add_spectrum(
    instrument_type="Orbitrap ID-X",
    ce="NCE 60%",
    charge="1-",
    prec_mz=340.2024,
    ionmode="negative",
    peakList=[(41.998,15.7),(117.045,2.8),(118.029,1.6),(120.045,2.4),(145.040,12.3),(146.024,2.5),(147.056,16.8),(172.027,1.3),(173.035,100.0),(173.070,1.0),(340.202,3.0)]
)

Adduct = [M-H]-
Formula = C20H27N3O2
Smiles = c1ccc(NC(=O)N2CCCC3(CCCCC3)CC2)c2c1C(=O)NC2
